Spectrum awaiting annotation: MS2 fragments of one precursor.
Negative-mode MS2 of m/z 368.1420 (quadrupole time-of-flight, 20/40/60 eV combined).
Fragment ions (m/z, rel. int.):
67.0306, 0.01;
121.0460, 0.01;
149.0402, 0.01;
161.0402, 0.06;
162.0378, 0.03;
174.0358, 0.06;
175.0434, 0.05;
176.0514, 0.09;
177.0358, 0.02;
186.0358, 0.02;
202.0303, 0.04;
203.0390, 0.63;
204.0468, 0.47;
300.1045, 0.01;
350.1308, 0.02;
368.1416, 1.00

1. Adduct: [M-H]-
2. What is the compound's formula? C20H20FN3O3
3. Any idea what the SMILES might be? O=C(NC1CC(Cn2ccnc2)CC1O)c1cc(F)ccc1-c1ccoc1
